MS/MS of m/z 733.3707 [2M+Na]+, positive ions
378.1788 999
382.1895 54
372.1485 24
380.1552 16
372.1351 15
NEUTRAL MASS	355.1896
FORMULA	C20H25N3O3
FRAGMENTS	378.1788 C20H25N3NaO3+
INSTRUMENT	Bruker timsTOF Pro 2
COLLISION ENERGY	40 eV
CCS	268.4
